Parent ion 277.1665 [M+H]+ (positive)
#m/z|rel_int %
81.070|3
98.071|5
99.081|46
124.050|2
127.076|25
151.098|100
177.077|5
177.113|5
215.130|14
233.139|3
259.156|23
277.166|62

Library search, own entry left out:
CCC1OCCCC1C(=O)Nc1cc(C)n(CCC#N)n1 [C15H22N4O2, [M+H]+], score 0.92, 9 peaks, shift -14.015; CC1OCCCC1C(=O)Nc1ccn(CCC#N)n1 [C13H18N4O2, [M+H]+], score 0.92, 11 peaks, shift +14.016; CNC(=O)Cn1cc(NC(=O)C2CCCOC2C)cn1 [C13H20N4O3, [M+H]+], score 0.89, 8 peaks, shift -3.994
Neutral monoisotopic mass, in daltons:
276.1586
Formula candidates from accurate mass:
C11H21FN4O3 (-2.0 ppm), C14H20N4O2 (+2.2 ppm), C13H25ClN2O2 (-4.5 ppm); 8 CHNOPSFCl formulas within 10 ppm
Neutral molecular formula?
C14H20N4O2
What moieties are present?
amide; nitrile; pyrazole
Output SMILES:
Cc1cc(NC(=O)C2CCCOC2C)nn1CCC#N
Instrument:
Bruker timsTOF Pro 2
Collision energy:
20 eV
Collision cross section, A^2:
167.5
